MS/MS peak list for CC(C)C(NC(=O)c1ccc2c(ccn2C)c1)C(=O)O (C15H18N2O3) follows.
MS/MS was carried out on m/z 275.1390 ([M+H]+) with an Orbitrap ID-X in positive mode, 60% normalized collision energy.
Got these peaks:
tall, > 30 % | 103.0537,130.0646 [C9H8N+],148.0751,158.0595 [C10H8NO+],158.0711
medium, 5–30 % | 95.0487,128.0490 [C9H6N+],146.0595 [C9H8NO+]
short, ≤ 5 % | 105.0442,106.0646
